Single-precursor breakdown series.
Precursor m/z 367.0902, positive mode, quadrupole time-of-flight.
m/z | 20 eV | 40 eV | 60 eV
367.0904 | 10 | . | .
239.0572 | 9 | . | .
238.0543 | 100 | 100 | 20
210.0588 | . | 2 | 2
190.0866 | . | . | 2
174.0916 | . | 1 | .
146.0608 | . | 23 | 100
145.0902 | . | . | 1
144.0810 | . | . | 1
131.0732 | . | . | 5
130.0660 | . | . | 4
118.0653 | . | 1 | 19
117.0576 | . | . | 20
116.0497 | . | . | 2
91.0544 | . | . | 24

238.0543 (C11H12NO3S+) rules the low-energy spectrum, and 146.0608 (C9H8NO+) rules the high-energy one.
adduct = [M+H]+
formula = C15H18N4O3S2
smiles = c1(C(=O)Nc2nnc(CC)s2)ccc(N2CCCS2(=O)=O)cc1C
